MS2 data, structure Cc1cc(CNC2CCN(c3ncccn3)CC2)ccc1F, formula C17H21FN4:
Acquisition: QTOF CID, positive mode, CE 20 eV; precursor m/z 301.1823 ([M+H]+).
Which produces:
mz,intensity
108.0564,196
122.0723,69
123.0612,642
134.0724,27
162.1034,999
301.1826,294
CCS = 173.0
